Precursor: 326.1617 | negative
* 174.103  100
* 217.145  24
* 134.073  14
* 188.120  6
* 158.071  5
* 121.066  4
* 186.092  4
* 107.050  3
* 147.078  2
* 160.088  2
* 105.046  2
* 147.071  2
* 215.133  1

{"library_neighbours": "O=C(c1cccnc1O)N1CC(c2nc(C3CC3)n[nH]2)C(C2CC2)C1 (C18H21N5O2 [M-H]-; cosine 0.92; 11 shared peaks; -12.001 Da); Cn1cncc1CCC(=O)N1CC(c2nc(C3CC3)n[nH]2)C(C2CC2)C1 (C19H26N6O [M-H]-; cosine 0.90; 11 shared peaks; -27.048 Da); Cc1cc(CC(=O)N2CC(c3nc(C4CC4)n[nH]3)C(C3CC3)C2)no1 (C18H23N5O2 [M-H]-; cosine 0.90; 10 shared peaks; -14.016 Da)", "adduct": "[M-H]-", "formula": "C17H21N5O2", "precursor_ion": "C17H20N5O2-", "smiles": "Cc1ocnc1C(=O)N1CC(c2nc(C3CC3)n[nH]2)C(C2CC2)C1", "instrument": "Bruker timsTOF Pro 2", "collision_energy": "60 eV", "ccs": "195.1"}
